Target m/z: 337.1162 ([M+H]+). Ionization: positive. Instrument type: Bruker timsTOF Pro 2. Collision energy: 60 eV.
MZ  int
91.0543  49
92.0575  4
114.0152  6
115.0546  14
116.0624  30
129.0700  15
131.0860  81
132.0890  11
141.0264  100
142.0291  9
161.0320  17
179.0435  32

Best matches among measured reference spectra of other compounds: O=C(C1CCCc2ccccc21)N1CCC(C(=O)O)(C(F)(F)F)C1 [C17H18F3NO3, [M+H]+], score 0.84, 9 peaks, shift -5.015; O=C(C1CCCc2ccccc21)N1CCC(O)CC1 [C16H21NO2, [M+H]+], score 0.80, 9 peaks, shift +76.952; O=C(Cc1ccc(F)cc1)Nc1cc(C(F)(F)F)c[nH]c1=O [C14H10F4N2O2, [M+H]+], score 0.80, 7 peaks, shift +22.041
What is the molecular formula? C17H15F3N2O2
SMILES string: O=C(Cc1ccc2c(c1)CCC2)Nc1cc(C(F)(F)F)c[nH]c1=O
